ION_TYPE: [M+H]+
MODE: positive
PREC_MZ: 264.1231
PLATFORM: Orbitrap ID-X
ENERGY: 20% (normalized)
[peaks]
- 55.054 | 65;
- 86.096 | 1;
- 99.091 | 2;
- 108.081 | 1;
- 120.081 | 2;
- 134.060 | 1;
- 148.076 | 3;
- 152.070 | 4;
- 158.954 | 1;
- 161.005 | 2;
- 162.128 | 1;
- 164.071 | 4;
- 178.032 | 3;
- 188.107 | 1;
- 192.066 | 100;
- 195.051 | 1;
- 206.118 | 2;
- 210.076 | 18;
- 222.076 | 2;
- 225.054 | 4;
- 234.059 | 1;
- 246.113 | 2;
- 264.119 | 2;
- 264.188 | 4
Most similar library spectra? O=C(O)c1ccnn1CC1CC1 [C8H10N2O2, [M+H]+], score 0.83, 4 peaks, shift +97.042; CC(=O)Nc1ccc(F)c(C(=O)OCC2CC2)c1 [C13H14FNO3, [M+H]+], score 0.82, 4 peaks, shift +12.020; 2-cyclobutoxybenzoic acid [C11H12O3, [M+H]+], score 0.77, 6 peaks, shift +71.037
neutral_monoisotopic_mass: 263.1158
Which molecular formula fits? C14H17NO4
Fragment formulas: 210.076 C10H12NO4+, 192.066 C10H10NO3+, 55.054 C4H7+
In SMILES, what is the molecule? Cc1ccc(C(=O)O)cc1NC(=O)COCC1CC1
